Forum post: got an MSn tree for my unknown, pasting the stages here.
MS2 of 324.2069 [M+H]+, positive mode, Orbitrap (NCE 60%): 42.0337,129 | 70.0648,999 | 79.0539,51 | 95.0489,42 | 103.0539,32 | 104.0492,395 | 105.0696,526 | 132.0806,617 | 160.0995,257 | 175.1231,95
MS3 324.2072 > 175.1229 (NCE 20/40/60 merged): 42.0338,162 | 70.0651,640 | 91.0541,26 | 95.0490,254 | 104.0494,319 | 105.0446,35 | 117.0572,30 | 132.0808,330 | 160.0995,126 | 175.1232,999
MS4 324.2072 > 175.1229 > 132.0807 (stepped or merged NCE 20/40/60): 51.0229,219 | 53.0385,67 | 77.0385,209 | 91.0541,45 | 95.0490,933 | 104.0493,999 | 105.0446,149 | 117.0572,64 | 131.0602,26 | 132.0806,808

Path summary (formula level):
C20H26N3O+ -(C9H11NO)-> C11H15N2+ -(C2H5N)-> C9H10N+
Question: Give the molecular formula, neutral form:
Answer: C20H25N3O
Question: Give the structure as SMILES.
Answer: Cc1ccc(CNC(=O)CN2CCN(c3ccccc3)CC2)cc1
